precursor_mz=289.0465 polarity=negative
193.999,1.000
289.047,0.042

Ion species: [M-H]-
Formula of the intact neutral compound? C11H10ClF3N4
Write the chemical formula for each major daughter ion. 193.999 C7H4ClF3N-
Substructures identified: aniline nitrogen; benzene ring; trifluoromethyl; aryl chloride
Best-matching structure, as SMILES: Cn1cc(CNc2ccc(Cl)c(C(F)(F)F)c2)nn1
Which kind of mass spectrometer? Bruker timsTOF Pro 2
Which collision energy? stepped 20/40/60 eV
CCS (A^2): 159.0
